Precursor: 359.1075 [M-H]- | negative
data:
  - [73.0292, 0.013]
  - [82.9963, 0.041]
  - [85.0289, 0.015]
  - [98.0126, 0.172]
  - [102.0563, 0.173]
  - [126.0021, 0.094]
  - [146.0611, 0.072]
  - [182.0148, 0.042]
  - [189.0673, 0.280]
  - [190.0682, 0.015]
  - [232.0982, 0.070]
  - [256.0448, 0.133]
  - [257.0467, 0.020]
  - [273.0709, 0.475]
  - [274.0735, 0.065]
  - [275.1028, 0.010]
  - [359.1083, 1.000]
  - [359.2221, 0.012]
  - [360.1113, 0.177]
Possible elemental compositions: C16H14F2N6O2 (+0.4 ppm), C18H20N2O4S (+1.1 ppm), C22H12N6 (+6.8 ppm), C15H16N6O5 (-9.6 ppm); 106 CHNOPSFCl formulas within 10 ppm
Identify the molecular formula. C18H20N2O4S
Main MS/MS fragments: 273.0709 C14H13N2O2S-, 256.0448 C14H10NO2S-, 189.0673 C10H9N2O2-, 126.0021 C5H4NOS-, 102.0563 C4H8NO2-
Proposed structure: CC(CNC(=O)C(Cc1ccccc1)NC(=O)c1cccs1)C(=O)O
MS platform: Bruker timsTOF Pro 2
Collision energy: stepped 20/40/60 eV
Collision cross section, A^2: 183.8
